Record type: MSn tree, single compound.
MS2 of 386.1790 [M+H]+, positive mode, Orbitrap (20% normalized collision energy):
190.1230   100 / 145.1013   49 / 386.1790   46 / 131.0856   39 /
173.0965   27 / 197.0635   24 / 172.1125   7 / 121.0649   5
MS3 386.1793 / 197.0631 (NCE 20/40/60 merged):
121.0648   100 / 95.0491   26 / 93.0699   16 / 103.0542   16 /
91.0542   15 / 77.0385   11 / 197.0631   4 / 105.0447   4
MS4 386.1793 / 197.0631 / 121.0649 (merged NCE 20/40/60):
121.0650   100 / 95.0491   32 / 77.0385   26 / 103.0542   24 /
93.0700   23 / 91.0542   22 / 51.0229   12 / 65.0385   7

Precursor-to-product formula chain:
C22H28NO3S+, minus C12H15NO gives C10H13O2S+
Which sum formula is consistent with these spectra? C22H27NO3S. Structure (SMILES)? CCS(=O)(=O)c1ccc(C(C)NC(=O)C2(c3cccc(C)c3)CCC2)cc1.
